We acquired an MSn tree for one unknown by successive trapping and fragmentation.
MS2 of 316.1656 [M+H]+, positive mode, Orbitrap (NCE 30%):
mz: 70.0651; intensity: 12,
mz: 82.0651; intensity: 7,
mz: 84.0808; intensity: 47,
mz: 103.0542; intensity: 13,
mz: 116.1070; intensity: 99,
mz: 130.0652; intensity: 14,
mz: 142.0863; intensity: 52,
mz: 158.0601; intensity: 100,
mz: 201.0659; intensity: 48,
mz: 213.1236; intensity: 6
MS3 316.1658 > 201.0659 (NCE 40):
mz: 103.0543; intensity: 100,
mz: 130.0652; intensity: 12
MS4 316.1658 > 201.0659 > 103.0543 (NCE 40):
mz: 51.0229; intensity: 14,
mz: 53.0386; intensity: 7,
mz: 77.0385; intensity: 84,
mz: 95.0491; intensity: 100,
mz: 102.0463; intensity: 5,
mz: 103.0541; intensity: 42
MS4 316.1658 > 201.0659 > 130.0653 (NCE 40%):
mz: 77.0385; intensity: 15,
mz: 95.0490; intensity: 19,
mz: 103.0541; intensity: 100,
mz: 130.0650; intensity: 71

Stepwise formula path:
C17H22N3O3+ -(C6H13NO)-> C11H9N2O2+ -(C2HNO2)-> C9H8N+
- Based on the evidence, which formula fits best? C17H21N3O3
- Identify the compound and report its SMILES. COC1CCCN(C(=O)NCc2coc(-c3ccccc3)n2)C1
